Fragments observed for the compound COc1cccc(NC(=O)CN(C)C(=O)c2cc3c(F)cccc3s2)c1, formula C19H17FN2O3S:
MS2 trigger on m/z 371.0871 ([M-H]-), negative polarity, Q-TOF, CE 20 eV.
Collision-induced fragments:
≤ 5 %: 222.041; 371.081 | > 30 %: 151.002; 204.053; 219.078
Collision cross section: 210.9
